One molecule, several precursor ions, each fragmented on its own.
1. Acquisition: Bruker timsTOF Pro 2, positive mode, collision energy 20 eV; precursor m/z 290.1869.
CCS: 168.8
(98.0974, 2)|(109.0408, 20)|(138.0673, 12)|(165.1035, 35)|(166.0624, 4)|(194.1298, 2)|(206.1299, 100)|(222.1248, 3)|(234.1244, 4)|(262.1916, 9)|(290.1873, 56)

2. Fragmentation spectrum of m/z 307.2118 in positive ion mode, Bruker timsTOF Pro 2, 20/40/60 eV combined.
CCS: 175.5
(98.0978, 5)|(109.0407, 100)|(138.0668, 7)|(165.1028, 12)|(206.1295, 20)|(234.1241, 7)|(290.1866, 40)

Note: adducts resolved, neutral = 306.2062 from 290.1869 as [M+H-NH3]+; 306.2045 from 307.2118 as [M+H]+.
formula: C16H26N4O2
fragments: from the [M+H]+ precursor, 290.1866 C16H24N3O2+, 234.1241 C12H16N3O2+, 206.1295 C11H16N3O+, 165.1028 C9H13N2O+, 109.0407 C5H5N2O+
smiles: Cc1cc(C(=O)N(CC(N)=O)C2CCCC2)nn1C(C)(C)C
